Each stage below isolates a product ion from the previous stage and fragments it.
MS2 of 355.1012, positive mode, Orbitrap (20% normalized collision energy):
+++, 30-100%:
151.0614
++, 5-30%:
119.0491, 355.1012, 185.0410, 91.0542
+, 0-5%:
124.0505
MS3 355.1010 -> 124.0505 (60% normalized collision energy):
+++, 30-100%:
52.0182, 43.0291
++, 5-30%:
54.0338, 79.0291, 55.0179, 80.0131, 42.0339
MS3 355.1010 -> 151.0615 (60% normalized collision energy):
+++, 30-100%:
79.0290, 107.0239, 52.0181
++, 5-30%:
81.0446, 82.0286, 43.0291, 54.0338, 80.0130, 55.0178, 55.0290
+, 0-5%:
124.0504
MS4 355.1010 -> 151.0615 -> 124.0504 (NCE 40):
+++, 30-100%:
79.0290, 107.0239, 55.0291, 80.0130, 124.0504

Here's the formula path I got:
C15H14F3N4O3+ -(C9H7F3O2)-> C6H7N4O+ -(CHN)-> C5H6N3O+
adduct	[M+H]+
formula	C15H13F3N4O3
smiles	Cc1noc2ncnc(NC(CO)c3ccccc3OC(F)(F)F)c12
name	2-({3-methyl-[1,2]oxazolo[5,4-d]pyrimidin-4-yl}amino)-2-[2-(trifluoromethoxy)phenyl]ethan-1-ol
